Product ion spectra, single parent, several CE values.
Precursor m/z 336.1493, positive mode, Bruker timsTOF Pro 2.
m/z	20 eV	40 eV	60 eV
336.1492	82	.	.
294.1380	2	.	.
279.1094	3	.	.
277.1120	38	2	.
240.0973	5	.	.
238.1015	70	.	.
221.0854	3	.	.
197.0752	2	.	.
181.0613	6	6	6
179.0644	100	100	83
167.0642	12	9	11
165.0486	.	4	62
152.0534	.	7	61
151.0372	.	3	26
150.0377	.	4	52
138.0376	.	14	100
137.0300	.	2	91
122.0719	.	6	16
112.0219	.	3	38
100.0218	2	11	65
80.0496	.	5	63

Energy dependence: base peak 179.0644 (C9H11N2S+) at low CE -> 138.0376 (C7H8NS+) at high CE.
{"adduct": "[M+H]+", "fragments": "277.1120 C13H17N4OS+, 238.1015 C11H16N3OS+, 179.0644 C9H11N2S+, 167.0642 C8H11N2S+, 165.0486 C8H9N2S+, 152.0534 C8H10NS+, 150.0377 C8H8NS+, 138.0376 C7H8NS+", "formula": "C15H21N5O2S", "smiles": "CCc1nc(CN2CCC(NC(C)=O)(c3nc(C)cs3)C2)no1", "name": "N-{1-[(5-ethyl-1,2,4-oxadiazol-3-yl)methyl]-3-(4-methyl-1,3-thiazol-2-yl)pyrrolidin-3-yl}acetamide"}
